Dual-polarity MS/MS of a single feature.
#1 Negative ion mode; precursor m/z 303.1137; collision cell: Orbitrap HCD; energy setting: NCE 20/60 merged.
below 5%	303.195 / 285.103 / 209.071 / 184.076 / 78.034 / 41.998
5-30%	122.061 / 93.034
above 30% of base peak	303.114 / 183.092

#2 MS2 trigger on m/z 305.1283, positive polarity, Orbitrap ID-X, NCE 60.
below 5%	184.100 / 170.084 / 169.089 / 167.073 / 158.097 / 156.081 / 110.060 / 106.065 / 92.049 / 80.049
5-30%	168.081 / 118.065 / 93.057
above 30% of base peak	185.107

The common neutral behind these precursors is 304.1210 from 303.1137 as [M-H]-; 304.1210 from 305.1283 as [M+H]+.
Formula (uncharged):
C19H16N2O2
Identify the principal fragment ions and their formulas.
from the [M+H]+ precursor, 185.107 C12H13N2+; 169.089 C12H11N+; 168.081 C12H10N+; 118.065 C8H8N+; 93.057 C6H7N+
In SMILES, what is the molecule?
O=C(Nc1ccc(Cc2ccncc2)cc1)c1ccccc1O
Identified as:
2-hydroxy-N-[4-(pyridin-4-ylmethyl)phenyl]benzamide
